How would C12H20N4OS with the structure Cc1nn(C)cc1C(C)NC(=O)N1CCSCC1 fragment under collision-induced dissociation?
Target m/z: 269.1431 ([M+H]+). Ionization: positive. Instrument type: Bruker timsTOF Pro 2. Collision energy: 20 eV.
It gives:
123.092 100
166.098 40
97.076 31
269.143 29
130.033 17
173.075 9
104.053 5
CCS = 167.6
